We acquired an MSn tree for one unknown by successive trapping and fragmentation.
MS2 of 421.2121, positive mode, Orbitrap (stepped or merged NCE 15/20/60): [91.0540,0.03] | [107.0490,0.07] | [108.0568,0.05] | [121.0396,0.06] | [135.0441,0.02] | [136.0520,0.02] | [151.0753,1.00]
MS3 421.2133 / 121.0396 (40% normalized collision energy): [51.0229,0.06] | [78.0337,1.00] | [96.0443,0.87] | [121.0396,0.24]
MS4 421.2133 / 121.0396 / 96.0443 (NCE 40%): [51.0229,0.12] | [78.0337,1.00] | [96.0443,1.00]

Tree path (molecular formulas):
C25H29N2O4+, minus C19H24O3 gives C6H5N2O+
Which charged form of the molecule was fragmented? [M+H]+
Top-ranked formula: C25H28N2O4
Any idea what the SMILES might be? COc1ccc(CN(C(=O)c2ccc(OCC(C)C)cc2)c2ccccn2)cc1OC
